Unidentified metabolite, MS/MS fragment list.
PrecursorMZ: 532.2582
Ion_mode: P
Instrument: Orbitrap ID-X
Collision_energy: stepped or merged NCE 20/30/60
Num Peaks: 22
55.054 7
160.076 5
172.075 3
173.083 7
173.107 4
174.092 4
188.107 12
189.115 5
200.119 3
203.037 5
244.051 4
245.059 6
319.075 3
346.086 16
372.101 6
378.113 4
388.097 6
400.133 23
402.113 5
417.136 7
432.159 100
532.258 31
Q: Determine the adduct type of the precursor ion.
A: [M+H]+
Q: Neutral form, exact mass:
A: 531.2513
Q: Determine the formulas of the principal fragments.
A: 432.159 C24H23ClN5O+, 417.136 C23H20ClN5O+, 400.133 C23H19ClN5+, 388.097 C21H15ClN5O+, 372.101 C21H15ClN5+, 346.086 C19H13ClN5+, 188.107 C12H14NO+, 55.054 C4H7+
Q: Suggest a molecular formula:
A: C29H34ClN7O
Q: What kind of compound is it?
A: Piperidines / Phenylpiperidines
Q: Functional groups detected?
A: methoxy; tertiary amine; aniline nitrogen; benzene ring; indole; piperidine; piperazine
Q: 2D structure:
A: COc1cc(N2CCC(N3CCN(C)CC3)CC2)ccc1Nc1ncc(Cl)c(-c2c[nH]c3ccccc23)n1
Q: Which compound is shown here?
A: HG-14-10-04
